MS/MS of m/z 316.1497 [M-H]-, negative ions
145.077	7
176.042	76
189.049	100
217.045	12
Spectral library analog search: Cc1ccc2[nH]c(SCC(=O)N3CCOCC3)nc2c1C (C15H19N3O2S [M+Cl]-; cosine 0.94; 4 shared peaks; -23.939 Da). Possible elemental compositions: C12H18F3N7 (-1.9 ppm), C17H23N3OS (+2.5 ppm), C8H24ClN7O4 (-2.7 ppm), C16H25ClFNO2 (+3.8 ppm); 15 CHNOPSFCl formulas within 5 ppm. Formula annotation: C17H23N3OS. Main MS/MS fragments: 217.045 C11H9N2OS-, 189.049 C10H9N2S-, 176.042 C9H8N2S-, 145.077 C9H9N2-. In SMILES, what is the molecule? Cc1cc2nc(SCC(=O)N3CCCCCC3)[nH]c2cc1C. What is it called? 2-(1-azepanyl)-2-oxoethyl 5,6-dimethyl-1H-benzimidazol-2-yl sulfide. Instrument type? Orbitrap ID-X. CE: NCE 60.
